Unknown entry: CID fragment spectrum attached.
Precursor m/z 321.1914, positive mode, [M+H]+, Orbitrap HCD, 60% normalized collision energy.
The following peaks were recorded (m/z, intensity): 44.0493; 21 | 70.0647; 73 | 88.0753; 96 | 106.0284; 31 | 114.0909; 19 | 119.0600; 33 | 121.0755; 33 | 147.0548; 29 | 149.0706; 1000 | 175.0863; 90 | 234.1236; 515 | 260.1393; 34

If [M+H]+ is correct, the neutral compound is 321.1914 - 1.0073 = 320.1841 Da.
With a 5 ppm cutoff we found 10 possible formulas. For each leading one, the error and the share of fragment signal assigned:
C10H25N8O2P +1.0 ppm, 40%
C16H24N4O3 -2.2 ppm, 74%
C9H24N10OS -4.4 ppm, 40%
The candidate C16H24N4O3 wins on explained fragment intensity; error -2.2 ppm, RDBE 7.
Sub-formulas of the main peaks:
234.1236 C12H16N3O2+, loss of morpholine (C4H9NO)
175.0863 C10H11N2O+, loss of C6H14N2O2
149.0706 C8H9N2O+, loss of C8H16N2O2
88.0753 C4H10NO+, loss of C12H15N3O2
70.0647 C4H8N+, loss of C12H17N3O3
Solution: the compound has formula C16H24N4O3 and SMILES O=C(c1ccc(N2CCN(CCO)CC2)nc1)N1CCOCC1.
